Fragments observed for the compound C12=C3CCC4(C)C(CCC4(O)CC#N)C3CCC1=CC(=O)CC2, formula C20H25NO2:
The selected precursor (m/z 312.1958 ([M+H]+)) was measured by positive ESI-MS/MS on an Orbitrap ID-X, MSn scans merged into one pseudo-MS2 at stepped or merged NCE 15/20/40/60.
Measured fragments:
mz,intensity,formula
79.054,5,C6H7+
91.054,10,C7H7+
93.070,5,C7H9+
105.070,7,C8H9+
107.049,5,C7H7O+
117.070,5,C9H9+
119.085,5,C9H11+
133.065,6,C9H9O+
135.080,18,C9H11O+
159.080,9,C11H11O+
161.096,12,C11H13O+
312.196,100,C20H26NO2+
